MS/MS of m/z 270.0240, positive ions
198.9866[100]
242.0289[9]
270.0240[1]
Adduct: [M+H]+
Neutral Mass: 269.0164
Formula: C10H12BrN3O
Fragments: 242.0289 C9H13BrN3+, 198.9866 C7H8BrN2+
Groups: lactam; pyridine; piperazine; aryl bromide
Smiles: CC1C(=O)NCCN1c1ccc(Br)cn1
Instrument: Orbitrap ID-X
Collision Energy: NCE 30%
